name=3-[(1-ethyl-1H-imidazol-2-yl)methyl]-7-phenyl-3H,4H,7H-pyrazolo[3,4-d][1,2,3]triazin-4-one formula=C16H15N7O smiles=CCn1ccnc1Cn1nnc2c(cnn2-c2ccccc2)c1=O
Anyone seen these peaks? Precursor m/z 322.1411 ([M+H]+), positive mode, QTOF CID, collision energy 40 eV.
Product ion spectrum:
'278.1156': 7 <C14H12N7+>
'250.0842': 7
'249.0776': 8
'221.0830': 11
'198.0668': 11
'194.0728': 5
'171.0560': 100
'170.0716': 5
'145.0419': 6
'144.0448': 12
'143.0610': 11
'129.0462': 5
'116.0498': 18
'109.0763': 61 <C6H9N2+>
'107.0606': 7 <C6H7N2+>
'81.0449': 19 <C4H5N2+>
'77.0388': 7 <C6H5+>
